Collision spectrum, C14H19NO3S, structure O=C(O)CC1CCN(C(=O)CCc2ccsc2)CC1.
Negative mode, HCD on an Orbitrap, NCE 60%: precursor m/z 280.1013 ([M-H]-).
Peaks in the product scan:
strong (>30%): 82.9956 111.0268 109.0112 137.0061 96.0034 142.0867
medium (5-30%): 41.9981 154.0328 56.9799 110.0191
weak (<5%): 138.0137
